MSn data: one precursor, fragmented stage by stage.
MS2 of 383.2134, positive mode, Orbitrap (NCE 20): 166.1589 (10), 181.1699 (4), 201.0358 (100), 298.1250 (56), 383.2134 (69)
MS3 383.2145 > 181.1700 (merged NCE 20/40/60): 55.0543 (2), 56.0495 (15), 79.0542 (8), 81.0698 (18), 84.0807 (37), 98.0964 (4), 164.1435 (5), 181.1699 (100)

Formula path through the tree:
C20H29F2N2O3+ -(C9H8F2O3)-> C11H21N2+
ADDUCT: [M+H]+
FORMULA: C20H28F2N2O3
SMILES: FC(F)Oc1cc2c(cc1CNC1CCC(N3CCCCC3)CC1)OCO2
